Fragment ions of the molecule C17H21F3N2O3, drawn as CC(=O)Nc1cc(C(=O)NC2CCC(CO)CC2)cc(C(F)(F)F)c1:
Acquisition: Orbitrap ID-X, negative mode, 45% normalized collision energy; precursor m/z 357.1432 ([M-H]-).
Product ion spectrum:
strong (>30%): 160.0375 202.0481
medium (5-30%): 41.9981 203.0433 315.1324 357.1428
weak (<5%): 186.0166
